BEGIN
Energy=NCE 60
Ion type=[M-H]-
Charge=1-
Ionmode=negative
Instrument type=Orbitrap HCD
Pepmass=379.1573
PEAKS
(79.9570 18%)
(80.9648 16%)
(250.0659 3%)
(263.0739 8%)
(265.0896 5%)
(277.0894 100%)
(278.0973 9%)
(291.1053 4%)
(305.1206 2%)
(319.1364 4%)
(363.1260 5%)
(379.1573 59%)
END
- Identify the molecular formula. C20H28O5S
- SMILES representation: CC(C)c1cc2c(cc1S(=O)(=O)O)C1(C)CCCC(C)(C(=O)O)C1CC2
- Compound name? Ecabet
